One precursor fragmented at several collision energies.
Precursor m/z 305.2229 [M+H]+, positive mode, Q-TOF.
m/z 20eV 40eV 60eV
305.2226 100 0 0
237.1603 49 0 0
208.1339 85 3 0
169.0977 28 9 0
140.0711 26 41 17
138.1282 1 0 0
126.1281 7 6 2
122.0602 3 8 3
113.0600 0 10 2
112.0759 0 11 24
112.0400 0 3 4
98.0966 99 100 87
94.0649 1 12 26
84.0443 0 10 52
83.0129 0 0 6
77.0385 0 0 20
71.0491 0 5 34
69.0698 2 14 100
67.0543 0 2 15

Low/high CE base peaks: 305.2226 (C18H29N2O2+) / 69.0698 (C5H9+).
Can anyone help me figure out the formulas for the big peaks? 237.1603 C13H21N2O2+; 208.1339 C12H18NO2+; 169.0977 C8H13N2O2+; 140.0711 C7H10NO2+; 112.0759 C6H10NO+; 98.0966 C6H12N+; 94.0649 C6H8N+; 84.0443 C4H6NO+. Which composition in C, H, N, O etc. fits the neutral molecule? C18H28N2O2. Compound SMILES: C=CCN(C(=O)C1CC(=O)N(C2CCCC2)C1)C1CCCC1.
